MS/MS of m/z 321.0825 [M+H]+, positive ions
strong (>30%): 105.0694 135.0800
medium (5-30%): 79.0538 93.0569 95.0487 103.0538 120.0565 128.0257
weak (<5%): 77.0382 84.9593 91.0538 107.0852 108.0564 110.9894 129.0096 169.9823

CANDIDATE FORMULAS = C16H17ClN2OS (+0.7 ppm), C11H20ClF2O4P (-1.1 ppm), C15H17N2O2PS (+1.2 ppm), C14H13FN4O2S (+2.8 ppm), C11H12ClF3N6 (-3.7 ppm); 37 CHNOPSFCl formulas within 5 ppm
FORMULA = C16H17ClN2OS
DIAGNOSTIC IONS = 91.0538 = benzyl/tropylium
SMILES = COc1ccc(CCNC(=S)Nc2cccc(Cl)c2)cc1
INSTRUMENT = Orbitrap ID-X
COLLISION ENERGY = NCE 60
